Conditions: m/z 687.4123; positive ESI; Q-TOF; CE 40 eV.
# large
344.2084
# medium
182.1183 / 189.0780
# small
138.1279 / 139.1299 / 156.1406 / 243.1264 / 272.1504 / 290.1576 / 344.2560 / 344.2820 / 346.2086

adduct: [2M+H]+
formula: C18H25N5O2
groups: urea, pyridine, piperidine, pyrazole
smiles: Cc1nn(C)c2ncc(NC(=O)N3CCC(OC4CCC4)CC3)cc12
